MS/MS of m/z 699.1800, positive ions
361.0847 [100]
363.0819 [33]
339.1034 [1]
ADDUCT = [2M+Na]+
FORMULA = C15H16ClFN4O2
INSTRUMENT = Bruker timsTOF Pro 2
COLLISION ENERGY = 40 eV
CCS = 258.8
